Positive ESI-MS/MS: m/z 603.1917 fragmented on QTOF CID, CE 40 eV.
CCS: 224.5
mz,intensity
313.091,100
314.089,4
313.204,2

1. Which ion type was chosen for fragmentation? [2M+Na]+
2. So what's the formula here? C13H14N4O4
3. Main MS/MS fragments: 313.091 C13H14N4NaO4+
